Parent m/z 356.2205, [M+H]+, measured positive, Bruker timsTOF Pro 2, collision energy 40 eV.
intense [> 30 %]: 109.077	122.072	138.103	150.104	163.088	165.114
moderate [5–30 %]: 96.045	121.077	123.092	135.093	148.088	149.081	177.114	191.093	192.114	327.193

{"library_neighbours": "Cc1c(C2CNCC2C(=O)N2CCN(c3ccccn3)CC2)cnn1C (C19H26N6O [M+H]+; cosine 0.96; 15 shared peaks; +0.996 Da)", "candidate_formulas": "C16H34ClNO5 (+1.9 ppm), C18H25N7O (+3.3 ppm), C20H34ClNS (+8.9 ppm), C12H30ClN7O3 (+9.5 ppm); 33 CHNOPSFCl formulas within 10 ppm", "formula": "C18H25N7O", "groups": "amide; secondary amine; piperazine; pyrrolidine; pyrazole; pyrimidine", "smiles": "Cc1c(C2CNCC2C(=O)N2CCN(c3ncccn3)CC2)cnn1C"}
